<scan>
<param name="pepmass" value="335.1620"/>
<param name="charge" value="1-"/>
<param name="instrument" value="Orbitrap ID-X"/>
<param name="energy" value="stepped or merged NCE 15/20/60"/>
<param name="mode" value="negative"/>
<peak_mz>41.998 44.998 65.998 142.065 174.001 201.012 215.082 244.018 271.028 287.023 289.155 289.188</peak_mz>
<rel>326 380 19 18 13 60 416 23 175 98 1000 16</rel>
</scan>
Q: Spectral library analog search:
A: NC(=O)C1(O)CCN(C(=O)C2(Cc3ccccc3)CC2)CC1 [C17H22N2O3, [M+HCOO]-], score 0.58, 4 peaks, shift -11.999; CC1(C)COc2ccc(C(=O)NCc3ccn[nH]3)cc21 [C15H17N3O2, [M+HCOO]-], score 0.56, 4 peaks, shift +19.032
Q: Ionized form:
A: [M+HCOO]-
Q: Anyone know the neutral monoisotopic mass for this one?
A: 290.1630
Q: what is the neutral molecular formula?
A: C16H22N2O3
Q: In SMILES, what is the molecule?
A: C(c1c[nH]c2ccccc12)C(CO)NC(=O)OC(C)(C)C
Q: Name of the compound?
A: Boc-d-tryptophanol
